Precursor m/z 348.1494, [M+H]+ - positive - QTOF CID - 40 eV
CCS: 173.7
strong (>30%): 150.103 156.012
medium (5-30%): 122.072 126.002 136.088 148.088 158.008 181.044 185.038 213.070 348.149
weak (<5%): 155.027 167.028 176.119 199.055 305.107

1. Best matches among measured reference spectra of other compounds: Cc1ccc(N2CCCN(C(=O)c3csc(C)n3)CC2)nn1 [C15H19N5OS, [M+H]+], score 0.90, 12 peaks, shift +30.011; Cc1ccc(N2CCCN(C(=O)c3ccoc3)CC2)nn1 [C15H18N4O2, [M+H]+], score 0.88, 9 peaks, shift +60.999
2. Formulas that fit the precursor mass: C10H27Cl2N7S (-1.3 ppm), C16H21N5O2S (+1.5 ppm), C14H28Cl2FNO3 (-2.6 ppm); 63 CHNOPSFCl formulas within 10 ppm
3. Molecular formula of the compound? C16H21N5O2S
4. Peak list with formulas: 213.070 C9H13N2O2S+, 181.044 C8H9N2OS+, 156.012 C6H6NO2S+, 150.103 C8H12N3+, 122.072 C6H8N3+
5. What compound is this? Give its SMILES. COCc1nc(C(=O)N2CCCN(c3ccc(C)nn3)CC2)cs1
